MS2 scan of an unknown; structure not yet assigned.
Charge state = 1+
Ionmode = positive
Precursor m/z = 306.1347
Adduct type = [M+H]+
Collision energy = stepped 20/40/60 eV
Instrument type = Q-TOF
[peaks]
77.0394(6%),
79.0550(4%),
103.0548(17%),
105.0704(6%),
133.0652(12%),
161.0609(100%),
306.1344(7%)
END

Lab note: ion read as [M+H]+, so M = 306.1347 - 1.0073 = 305.1274 Da.
10 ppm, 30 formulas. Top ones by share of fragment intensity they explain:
C9H19N7O3S +1.4 ppm, 100%
C9H17ClFN9 -1.7 ppm, 100%
C16H19NO5 +3.6 ppm, 100%
C14H16FN5O2 -4.5 ppm, 100%
C15H20N3O2P -6.2 ppm, 100%
Candidate C16H19NO5 preferred (+3.6 ppm, RDBE 8); candidates such as C9H19N7O3S achieve the same coverage only with more heteroatom kinds.
Formulas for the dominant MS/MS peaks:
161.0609 C10H9O2+, loss of C6H11NO3
133.0652 C9H9O+, loss of C7H11NO4
105.0704 C8H9+, loss of C8H11NO5
103.0548 C8H7+, loss of C8H13NO5
77.0394 C6H5+, loss of C10H15NO5; phenyl
What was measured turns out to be C1OCCc2cc(C(=O)N3CC(C)OC(C(=O)O)C3)ccc21, i.e. C16H19NO5.
